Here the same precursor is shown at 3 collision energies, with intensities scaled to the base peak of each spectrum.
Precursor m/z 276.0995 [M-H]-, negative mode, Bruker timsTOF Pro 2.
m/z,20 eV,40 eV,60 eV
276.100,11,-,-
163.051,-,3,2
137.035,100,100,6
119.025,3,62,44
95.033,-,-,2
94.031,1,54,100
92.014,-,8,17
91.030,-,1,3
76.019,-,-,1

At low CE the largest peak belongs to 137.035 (C6H5N2O2-); by high CE, 94.031 (C5H4NO-) is largest.
1. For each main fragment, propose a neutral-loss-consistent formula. 137.035 C6H5N2O2-, 119.025 C6H3N2O-, 94.031 C5H4NO-, 92.014 C5H2NO-
2. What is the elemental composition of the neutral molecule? C13H15N3O4
3. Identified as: N-[2,5-dioxo-1-(propan-2-yl)pyrrolidin-3-yl]-2-hydroxypyridine-3-carboxamide
4. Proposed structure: C(C)(C)N1C(=O)CC(NC(=O)c2cccnc2O)C1=O
